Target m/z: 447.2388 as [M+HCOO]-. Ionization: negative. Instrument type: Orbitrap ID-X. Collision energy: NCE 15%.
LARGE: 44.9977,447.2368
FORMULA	C24H34O5
CLASS	Steroid lactones
NP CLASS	Terpenoids > Steroids > Bufadienolides
SMILES	CC12CCC(O)CC1CCC1C2C(O)CC2(C)C(c3ccc(=O)oc3)CCC12O
NAME	Gamabufotalin
MAIN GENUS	Bufo
